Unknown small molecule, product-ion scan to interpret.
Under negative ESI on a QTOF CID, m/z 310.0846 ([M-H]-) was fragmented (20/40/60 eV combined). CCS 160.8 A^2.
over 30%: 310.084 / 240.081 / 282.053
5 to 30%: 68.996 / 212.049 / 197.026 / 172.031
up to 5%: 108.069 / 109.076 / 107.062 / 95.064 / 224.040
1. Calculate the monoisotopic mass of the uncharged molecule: 311.0915
2. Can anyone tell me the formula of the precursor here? C11H15F3N3O2S-
3. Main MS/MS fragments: 282.053 C9H11F3N3O2S-; 240.081 C10H14N3O2S-; 68.996 CF3-
4. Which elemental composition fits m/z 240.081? C10H14N3O2S-
5. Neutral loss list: C2H4 (ethylene) to 282.053
6. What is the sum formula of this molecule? C11H16F3N3O2S
7. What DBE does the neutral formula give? 4
8. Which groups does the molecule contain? sulfonamide; pyrazole; trifluoromethyl
9. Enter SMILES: c1(S(=O)(=O)NC2(C(F)(F)F)CCC2)c(C)nn(C)c1C
10. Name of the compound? 1,3,5-trimethyl-N-[1-(trifluoromethyl)cyclobutyl]-1H-pyrazole-4-sulfonamide
